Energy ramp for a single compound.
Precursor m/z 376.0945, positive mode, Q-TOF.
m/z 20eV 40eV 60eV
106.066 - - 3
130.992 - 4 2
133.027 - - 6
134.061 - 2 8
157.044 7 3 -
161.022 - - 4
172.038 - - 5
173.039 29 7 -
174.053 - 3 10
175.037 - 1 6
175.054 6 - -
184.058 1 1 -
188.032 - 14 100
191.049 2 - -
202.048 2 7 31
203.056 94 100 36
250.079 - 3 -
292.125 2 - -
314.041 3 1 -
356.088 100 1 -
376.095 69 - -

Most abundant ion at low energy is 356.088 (C15H16F2N3O3S+); at high energy it is 188.032 (C8H5F3NO+).
Question: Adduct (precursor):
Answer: [M+H]+
Question: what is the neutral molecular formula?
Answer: C15H16F3N3O3S
Question: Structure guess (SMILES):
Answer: CC(C)n1cnc(S(=O)(=O)N2CCOc3ccc(C(F)(F)F)cc32)c1
